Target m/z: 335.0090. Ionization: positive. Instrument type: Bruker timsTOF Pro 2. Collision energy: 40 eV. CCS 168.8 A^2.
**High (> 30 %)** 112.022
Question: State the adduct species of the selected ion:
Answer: [M+H]+
Question: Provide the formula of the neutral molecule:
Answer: C12H12ClFN2O2S2
Question: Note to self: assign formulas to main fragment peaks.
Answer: 112.022 C5H6NS+
Question: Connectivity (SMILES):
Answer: Cc1cc(S(=O)(=O)NC(C)c2nccs2)c(Cl)cc1F
Question: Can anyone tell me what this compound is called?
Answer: 2-chloro-4-fluoro-5-methyl-N-[(1S)-1-(1,3-thiazol-2-yl)ethyl]benzene-1-sulfonamide
